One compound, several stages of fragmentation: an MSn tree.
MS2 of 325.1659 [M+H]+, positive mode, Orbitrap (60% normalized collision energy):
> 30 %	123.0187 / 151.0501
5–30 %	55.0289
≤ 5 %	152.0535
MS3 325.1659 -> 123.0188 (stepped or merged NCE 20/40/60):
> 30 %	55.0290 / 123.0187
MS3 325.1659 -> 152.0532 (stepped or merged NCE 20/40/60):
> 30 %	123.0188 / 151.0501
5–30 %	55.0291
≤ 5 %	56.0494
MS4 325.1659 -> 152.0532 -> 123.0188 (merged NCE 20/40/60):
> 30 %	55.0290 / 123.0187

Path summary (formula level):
C18H21N4O2+ -(C13H18N2)-> C5H3N2O2+
Deduce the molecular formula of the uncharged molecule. C18H20N4O2
Can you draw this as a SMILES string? O=C(c1cnn2c1OCCC2)N1CCN(C2CC2)c2ccccc21
